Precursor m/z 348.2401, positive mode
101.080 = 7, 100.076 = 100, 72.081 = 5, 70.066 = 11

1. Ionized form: [M+H]+
2. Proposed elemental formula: C18H29N5O2
3. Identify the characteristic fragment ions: 100.076 = methylene-morpholinium
4. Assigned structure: Cc1cc(C(C)C)nc(N2CCN(C(=O)CN3CCOCC3)CC2)n1
5. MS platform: Bruker timsTOF Pro 2
6. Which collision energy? 60 eV
7. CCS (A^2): 196.7
